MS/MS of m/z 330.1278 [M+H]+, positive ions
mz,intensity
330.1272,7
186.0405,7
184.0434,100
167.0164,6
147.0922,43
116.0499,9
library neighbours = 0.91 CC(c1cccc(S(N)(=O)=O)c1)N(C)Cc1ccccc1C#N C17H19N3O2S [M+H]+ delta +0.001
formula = C17H19N3O2S
fragments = 184.0434 C8H10NO2S+, 167.0164 C8H7O2S+, 147.0922 C9H11N2+, 116.0499 C8H6N+
smiles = CC(c1cccc(S(N)(=O)=O)c1)N(C)Cc1ccc(C#N)cc1
name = 3-(1-{[(4-cyanophenyl)methyl](methyl)amino}ethyl)benzene-1-sulfonamide
instrument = Bruker timsTOF Pro 2
collision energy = 20 eV
ccs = 183.7
